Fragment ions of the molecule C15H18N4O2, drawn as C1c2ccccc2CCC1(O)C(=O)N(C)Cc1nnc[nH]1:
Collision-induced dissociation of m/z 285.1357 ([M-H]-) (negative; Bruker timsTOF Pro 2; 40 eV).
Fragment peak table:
68.026, 4 (C2H2N3-); 81.034, 17 (C5H5O-); 109.052, 4 (C4H5N4-); 111.068, 55 (C4H7N4-); 127.055, 29 (C10H7-); 129.071, 45 (C10H9-); 139.062, 3 (C5H7N4O-); 145.066, 3 (C10H9O-); 184.077, 100 (C12H10NO-); 186.093, 61 (C12H12NO-)
